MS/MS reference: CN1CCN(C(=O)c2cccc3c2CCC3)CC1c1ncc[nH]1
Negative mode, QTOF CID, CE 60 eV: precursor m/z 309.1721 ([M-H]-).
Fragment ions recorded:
30-100%	92.027 [C4H2N3-]; 107.052; 122.074 [C6H8N3-]
5-30%	91.031 [C5H3N2-]; 93.046 [C5H5N2-]; 117.071 [C9H9-]; 165.113 [C8H13N4-]; 209.106
CCS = 175.6
